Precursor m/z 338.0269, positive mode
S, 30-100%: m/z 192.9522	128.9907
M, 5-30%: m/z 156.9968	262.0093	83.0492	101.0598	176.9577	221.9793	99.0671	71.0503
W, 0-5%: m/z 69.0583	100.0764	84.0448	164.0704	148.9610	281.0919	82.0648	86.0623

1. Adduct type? [M+H]+
2. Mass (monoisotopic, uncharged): 337.0187
3. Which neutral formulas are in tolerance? C12H13ClFNO5S (+2.7 ppm), C13H6ClF2N5O2 (+5.4 ppm), C13H14ClF2NOS2 (+6.8 ppm), C8H15ClF2N3O3PS (-9.5 ppm); 102 CHNOPSFCl formulas within 10 ppm
4. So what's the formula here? C12H13ClFNO5S
5. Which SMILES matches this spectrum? O=C(O)C(NS(=O)(=O)c1cccc(Cl)c1F)C1CCOC1
6. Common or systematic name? 2-(3-chloro-2-fluorobenzenesulfonamido)-2-(oxolan-3-yl)acetic acid
7. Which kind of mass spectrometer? Bruker timsTOF Pro 2
8. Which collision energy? 40 eV
9. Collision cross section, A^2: 174.9
